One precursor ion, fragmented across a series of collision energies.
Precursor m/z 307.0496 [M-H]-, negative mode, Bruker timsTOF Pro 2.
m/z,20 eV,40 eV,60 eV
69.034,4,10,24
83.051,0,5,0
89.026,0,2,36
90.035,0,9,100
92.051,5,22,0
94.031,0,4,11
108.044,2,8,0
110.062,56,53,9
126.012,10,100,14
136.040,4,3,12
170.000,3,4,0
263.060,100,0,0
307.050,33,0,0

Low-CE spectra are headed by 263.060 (C13H12ClN2O2-); high-CE spectra are headed by 90.035 (C6H4N-).
{"fragments": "263.060 C13H12ClN2O2-, 126.012 C6H5ClN-, 110.062 C6H8NO-, 94.031 C5H4NO-, 92.051 C6H6N-, 90.035 C6H4N-", "formula": "C14H13ClN2O4", "smiles": "Cc1noc(C)c1CC(=O)Nc1cc(C(=O)O)ccc1Cl"}
